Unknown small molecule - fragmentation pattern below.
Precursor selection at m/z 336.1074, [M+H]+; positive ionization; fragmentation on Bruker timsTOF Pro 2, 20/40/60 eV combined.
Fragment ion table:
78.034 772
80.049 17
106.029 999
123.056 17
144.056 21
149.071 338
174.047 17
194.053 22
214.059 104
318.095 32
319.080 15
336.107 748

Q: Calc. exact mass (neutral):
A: 335.0994
Q: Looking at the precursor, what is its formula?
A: C15H13F3N5O+
Q: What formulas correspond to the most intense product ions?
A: 149.071 C8H9N2O+, 106.029 C6H4NO+, 78.034 C5H4N+
Q: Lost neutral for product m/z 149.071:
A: C7H4F3N3
Q: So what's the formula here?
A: C15H12F3N5O
Q: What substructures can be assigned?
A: amide; aniline nitrogen; nitrile; pyridine; trifluoromethyl
Q: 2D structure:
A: N#Cc1ccc(C(F)(F)F)nc1NCCNC(=O)c1cccnc1
